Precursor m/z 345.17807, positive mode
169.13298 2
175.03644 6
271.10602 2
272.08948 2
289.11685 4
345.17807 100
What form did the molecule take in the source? [M+H]+
Monoisotopic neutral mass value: 344.1712
Identify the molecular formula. C17H23F3N2O2
Key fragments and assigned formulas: 289.11685 C13H16F3N2O2+; 175.03644 C8H6F3O+
Canonical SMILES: CC(C)(C)NC(=O)C1CCN(Cc2ccc(OC(F)(F)F)cc2)C1
Instrument: Orbitrap ID-X
CE: NCE 20
